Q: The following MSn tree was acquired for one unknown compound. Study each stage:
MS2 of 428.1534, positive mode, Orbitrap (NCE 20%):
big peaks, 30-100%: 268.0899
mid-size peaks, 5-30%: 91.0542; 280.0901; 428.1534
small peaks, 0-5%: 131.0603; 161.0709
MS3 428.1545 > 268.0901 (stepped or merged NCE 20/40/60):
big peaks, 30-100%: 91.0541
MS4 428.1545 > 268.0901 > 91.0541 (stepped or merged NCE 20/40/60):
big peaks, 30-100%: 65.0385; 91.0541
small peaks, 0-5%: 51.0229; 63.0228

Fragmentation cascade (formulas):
C24H22N5OS+ -(C9H8N2O)-> C15H14N3S+ -(C8H7N3S)-> C7H7+
Q: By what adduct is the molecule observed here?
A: [M+H]+
Q: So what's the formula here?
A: C24H21N5OS
Q: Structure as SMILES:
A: Cc1[nH]c(=O)c(C#N)c(C)c1CSc1nnc(-c2ccccc2)n1Cc1ccccc1
